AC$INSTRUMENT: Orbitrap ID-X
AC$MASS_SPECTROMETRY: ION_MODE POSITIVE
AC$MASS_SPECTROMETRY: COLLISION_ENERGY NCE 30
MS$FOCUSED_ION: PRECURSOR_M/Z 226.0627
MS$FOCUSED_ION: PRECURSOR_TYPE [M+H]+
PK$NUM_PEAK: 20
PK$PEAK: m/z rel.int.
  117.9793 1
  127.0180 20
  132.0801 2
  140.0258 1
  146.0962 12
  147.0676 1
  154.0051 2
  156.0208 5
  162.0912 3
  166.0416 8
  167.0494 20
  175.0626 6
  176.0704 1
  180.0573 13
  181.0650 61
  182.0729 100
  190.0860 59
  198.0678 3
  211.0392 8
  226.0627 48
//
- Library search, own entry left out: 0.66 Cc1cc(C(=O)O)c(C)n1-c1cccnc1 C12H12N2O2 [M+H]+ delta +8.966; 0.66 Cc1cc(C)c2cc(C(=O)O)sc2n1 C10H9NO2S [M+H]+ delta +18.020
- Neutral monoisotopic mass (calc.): 225.0557
- Formula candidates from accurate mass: C11H12ClNO2 (-1.0 ppm), C6H13Cl2N5 (+2.8 ppm), C6H9F2N3O4 (-3.1 ppm); 6 CHNOPSFCl formulas within 5 ppm
- From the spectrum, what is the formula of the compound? C11H12ClNO2
- Degree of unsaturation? 6
- Suggested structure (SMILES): CC1(C)C(C(=O)O)C1c1ccncc1Cl
